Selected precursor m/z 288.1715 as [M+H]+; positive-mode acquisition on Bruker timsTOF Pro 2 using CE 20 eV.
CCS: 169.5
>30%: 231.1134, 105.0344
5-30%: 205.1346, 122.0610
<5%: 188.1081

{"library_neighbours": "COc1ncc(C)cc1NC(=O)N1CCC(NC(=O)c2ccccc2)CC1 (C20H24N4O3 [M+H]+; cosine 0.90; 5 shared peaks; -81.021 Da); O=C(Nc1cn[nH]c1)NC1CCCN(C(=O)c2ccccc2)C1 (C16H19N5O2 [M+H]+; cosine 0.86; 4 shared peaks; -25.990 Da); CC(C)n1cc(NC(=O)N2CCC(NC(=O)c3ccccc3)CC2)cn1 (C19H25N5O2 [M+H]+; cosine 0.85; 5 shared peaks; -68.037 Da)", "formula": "C16H21N3O2", "fragments": "231.1134 C13H15N2O2+, 205.1346 C12H17N2O+, 188.1081 C12H14NO+, 122.0610 C7H8NO+, 105.0344 C7H5O+", "rdbe": "8", "groups": "amide, urea, benzene ring, piperidine", "smiles": "O=C(NC1CCN(C(=O)NC2CC2)CC1)c1ccccc1", "name": "4-benzamido-N-cyclopropylpiperidine-1-carboxamide"}
